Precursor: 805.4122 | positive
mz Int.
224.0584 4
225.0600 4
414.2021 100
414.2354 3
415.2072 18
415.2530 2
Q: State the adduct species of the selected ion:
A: [2M+Na]+
Q: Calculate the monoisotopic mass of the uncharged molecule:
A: 391.2121
Q: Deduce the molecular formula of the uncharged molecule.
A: C21H25N7O
Q: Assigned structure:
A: CCC1CN(c2ccccc2)CCN1C(=O)NCc1cccnc1-n1cncn1
Q: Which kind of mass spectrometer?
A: Bruker timsTOF Pro 2
Q: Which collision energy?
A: stepped 20/40/60 eV
Q: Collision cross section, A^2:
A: 286.0
